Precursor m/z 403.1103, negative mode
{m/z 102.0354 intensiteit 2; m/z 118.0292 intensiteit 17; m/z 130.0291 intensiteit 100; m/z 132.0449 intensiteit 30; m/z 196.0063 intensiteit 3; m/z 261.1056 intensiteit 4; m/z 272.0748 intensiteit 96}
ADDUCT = [M-H]-
NEUTRAL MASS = 404.1195
CANDIDATE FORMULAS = C17H26FN2O2PS2 (+4.6 ppm), C23H20N2O3S (-4.7 ppm), C17H24O9S (+8.6 ppm); 189 CHNOPSFCl formulas within 10 ppm
FORMULA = C23H20N2O3S
FRAGMENTS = 272.0748 C15H14NO2S-, 132.0449 C8H6NO-, 130.0291 C8H4NO-
SMILES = O=S(=O)(Cc1noc2ccccc12)N1CCc2ccccc2C1c1ccccc1
INSTRUMENT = Bruker timsTOF Pro 2
COLLISION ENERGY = 20 eV
CCS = 189.7
